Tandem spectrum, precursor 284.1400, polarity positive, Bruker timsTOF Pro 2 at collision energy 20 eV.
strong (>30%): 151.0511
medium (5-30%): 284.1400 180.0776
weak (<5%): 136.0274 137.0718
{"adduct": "[M+H]+", "neutral_mass": "283.1321", "precursor_ion": "C16H18N3O2+", "fragments": "180.0776 C8H10N3O2+, 151.0511 C7H7N2O2+", "formula": "C16H17N3O2", "rdbe": "10", "smiles": "COc1ncccc1NC(=O)N1CCC1c1ccccc1"}
